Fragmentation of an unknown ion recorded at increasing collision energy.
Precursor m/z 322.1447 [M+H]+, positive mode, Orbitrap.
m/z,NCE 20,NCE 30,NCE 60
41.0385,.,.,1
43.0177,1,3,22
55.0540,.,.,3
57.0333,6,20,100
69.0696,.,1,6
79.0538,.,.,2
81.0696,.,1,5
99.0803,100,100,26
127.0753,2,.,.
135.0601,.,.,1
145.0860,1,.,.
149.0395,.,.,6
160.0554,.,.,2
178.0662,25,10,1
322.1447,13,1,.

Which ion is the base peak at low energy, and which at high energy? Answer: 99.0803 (C6H11O+) and 57.0333 (C3H5O+), respectively.
Which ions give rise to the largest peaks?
178.0662 C10H9FNO+; 99.0803 C6H11O+; 57.0333 C3H5O+; 43.0177 C2H3O+
Assigned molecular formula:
C17H20FNO4
Structure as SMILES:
CC1(C(=O)N2CCc3cc(F)c(C(=O)O)cc3C2)CCCOC1
